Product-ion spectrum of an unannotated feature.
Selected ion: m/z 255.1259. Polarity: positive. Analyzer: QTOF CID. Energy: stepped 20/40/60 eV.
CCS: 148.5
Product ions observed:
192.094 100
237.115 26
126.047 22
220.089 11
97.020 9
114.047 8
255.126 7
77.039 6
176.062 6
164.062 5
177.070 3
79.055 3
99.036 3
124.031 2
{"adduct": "[M+H]+", "neutral_losses": "H2O (water) to 237.115", "formula": "C11H15FN4O2", "smiles": "NC(=O)CC1(O)CCCN(c2ncc(F)cn2)C1", "name": "2-[1-(5-fluoropyrimidin-2-yl)-3-hydroxypiperidin-3-yl]acetamide"}
